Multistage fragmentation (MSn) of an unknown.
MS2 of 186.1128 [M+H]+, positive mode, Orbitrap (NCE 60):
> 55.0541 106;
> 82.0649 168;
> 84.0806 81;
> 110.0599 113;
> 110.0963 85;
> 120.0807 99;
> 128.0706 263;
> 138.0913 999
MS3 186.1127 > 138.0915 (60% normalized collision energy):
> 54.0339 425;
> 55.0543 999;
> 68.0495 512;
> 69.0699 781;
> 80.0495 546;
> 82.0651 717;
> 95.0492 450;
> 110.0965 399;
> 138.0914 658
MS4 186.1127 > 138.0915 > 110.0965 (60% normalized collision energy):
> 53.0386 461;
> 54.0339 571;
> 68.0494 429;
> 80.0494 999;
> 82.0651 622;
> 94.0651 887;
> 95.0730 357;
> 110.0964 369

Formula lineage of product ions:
C9H16NO3+ -(CH4O2)-> C8H12NO+ -(CO)-> C7H12N+
formula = C9H15NO3
class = Organoheterocyclic compounds > Quinuclidines > Quinuclidones
smiles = O=C1C2CCN(CC2)C1(CO)CO
name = prima-1
